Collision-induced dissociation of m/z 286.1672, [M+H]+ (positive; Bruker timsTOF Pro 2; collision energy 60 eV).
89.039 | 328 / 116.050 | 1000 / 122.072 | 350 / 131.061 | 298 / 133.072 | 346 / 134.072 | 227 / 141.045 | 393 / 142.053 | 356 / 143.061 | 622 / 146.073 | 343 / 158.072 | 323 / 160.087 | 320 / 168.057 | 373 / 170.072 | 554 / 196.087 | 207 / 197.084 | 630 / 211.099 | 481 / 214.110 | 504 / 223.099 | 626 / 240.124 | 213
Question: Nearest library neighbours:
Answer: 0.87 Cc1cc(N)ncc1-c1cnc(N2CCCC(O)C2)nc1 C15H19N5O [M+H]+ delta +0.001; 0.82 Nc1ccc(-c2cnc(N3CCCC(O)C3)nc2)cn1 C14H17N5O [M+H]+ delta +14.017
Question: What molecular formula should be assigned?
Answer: C15H19N5O
Question: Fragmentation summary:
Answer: 223.099 C13H11N4+; 197.084 C11H9N4+; 143.061 C9H7N2+
Question: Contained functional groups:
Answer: alcohol, pyridine, piperidine, pyrimidine
Question: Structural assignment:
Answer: Cc1cc(-c2cnc(N3CCCC(O)C3)nc2)cnc1N
